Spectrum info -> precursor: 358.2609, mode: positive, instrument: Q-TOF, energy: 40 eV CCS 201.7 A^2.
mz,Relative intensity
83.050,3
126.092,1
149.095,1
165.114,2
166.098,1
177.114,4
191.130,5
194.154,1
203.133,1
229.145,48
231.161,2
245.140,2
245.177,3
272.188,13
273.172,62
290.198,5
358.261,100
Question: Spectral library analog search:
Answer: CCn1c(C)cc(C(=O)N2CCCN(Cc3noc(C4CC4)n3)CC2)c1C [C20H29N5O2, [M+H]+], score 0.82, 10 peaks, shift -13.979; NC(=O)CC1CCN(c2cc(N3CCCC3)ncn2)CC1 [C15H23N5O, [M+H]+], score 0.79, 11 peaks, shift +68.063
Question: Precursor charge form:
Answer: [M+H]+
Question: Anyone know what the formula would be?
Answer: C20H31N5O
Question: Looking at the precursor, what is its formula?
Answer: C20H32N5O+
Question: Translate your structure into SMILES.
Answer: O=C(CC1CCN(c2cc(N3CCCC3)ncn2)CC1)NC1CCCC1
Question: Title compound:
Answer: N-cyclopentyl-2-{1-[6-(pyrrolidin-1-yl)pyrimidin-4-yl]piperidin-4-yl}acetamide
